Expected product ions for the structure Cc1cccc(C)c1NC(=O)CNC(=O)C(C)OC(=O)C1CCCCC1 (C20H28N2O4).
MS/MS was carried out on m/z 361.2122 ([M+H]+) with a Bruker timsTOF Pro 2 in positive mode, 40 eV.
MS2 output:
MZ	Intensity	Annotation
179.118	5	C10H15N2O+
134.097	2	C9H12N+
130.050	4	C5H8NO3+
122.097	60	C8H12N+
111.081	15	C7H11O+
107.073	2	C7H9N+
105.070	4	C8H9+
102.055	11	C4H8NO2+
83.086	100	C6H11+
